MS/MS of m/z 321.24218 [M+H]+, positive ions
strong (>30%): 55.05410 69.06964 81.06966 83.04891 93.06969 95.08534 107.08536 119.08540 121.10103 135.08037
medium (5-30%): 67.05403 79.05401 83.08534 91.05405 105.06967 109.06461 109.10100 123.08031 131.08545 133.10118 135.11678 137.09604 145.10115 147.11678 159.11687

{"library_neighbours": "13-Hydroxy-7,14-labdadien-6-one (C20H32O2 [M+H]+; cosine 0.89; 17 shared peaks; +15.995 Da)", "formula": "C20H32O3", "fragments": "135.08037 C9H11O+, 107.08536 C8H11+, 95.08534 C7H11+, 81.06966 C6H9+, 55.05410 C4H7+", "diagnostic_ions": "69.06964 = prenyl cation", "rdbe": "5", "smiles": "C1(C)=CC(=O)CC2C1(C)CCC(C)C2(C)CCC(C)CC(=O)O", "name": "DITERPENE DERIV 329", "main_family": "Asteraceae", "instrument": "Orbitrap ID-X", "collision_energy": "NCE 60%"}
